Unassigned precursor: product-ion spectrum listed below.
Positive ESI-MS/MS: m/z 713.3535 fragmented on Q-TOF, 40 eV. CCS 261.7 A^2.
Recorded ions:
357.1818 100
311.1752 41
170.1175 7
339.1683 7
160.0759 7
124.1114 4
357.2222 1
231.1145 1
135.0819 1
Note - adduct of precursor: [2M+H]+
Deduce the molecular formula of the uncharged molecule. C20H24N2O4
Inferred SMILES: C1CCC2C(C1)CC(C(=O)O)N2C(=O)C1CC(=O)N(C)c2ccccc21
